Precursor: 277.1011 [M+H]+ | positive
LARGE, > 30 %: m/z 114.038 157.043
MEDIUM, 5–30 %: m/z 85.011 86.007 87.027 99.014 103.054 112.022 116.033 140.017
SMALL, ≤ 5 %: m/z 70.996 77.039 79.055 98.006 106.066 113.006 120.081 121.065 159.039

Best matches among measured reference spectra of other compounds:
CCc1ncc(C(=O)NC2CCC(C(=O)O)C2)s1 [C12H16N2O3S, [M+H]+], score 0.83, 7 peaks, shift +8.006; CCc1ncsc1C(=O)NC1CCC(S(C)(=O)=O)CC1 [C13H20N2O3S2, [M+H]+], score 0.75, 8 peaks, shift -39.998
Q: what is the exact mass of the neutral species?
276.0932
Write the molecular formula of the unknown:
C14H16N2O2S
Assign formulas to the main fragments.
157.043 C6H9N2OS+; 140.017 C6H6NOS+; 114.038 C5H8NS+; 99.014 C4H5NS+; 86.007 C3H4NS+
Molecular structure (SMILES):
CCc1ncsc1C(=O)NC(CO)c1ccccc1
Which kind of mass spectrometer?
Bruker timsTOF Pro 2
Energy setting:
40 eV
CCS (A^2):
168.0
